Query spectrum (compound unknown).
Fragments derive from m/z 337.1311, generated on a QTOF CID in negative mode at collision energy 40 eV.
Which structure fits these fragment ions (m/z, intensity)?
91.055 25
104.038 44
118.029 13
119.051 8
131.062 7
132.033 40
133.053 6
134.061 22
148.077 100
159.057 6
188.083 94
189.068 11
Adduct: [M-H]-
Neutral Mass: 338.1379
Precursor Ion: C18H17N4O3-
Fragments: 189.068 C10H9N2O2-; 188.083 C10H10N3O-; 148.077 C9H10NO-; 134.061 C8H8NO-; 132.033 C7H4N2O-; 119.051 C8H7O-; 118.029 C7H4NO-; 91.055 C7H7-
Formula: C18H18N4O3
Rdbe: 12
Groups: amide, methoxy, aniline nitrogen, benzene ring
Smiles: CNC(=O)c1ccc(CNc2nc(-c3cccc(OC)c3)no2)cc1
